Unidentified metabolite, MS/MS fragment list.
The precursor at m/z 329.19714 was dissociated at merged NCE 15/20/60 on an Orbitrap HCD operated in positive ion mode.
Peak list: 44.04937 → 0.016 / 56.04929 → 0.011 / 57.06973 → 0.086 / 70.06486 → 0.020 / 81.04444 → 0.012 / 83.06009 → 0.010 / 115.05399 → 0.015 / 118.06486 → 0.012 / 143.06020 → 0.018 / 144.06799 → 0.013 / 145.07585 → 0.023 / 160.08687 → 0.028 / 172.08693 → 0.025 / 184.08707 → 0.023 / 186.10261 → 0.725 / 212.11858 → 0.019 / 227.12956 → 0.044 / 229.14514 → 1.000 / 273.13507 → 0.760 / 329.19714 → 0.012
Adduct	[M+H]+
Neutral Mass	328.1899
Precursor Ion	C18H25N4O2+
Fragments	273.13507 C14H17N4O2+; 229.14514 C13H17N4+; 186.10261 C11H12N3+
Neutral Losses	C4H8 (butene) to 273.13507; C5H8O2 (C5H8O2 (Boc group as isobutene + CO2)) to 229.14514
Diagnostic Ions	57.06973 = butyl cation
Formula	C18H24N4O2
Rdbe	9
Groups	aniline nitrogen, carbamate, benzene ring, piperazine, pyrazole
Smiles	CC(C)(C)OC(=O)N1CCN(c2cc(-c3ccccc3)[nH]n2)CC1
